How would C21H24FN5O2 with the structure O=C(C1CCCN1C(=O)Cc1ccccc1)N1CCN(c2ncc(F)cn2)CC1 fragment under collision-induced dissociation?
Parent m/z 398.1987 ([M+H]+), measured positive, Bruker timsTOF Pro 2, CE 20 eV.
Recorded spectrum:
strong (>30%): 188.107 [C12H14NO+] 216.102 [C13H14NO2+]
medium (5-30%): 70.066 [C4H8N+]
weak (<5%): 398.199 [C21H25FN5O2+]
CCS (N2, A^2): 182.6
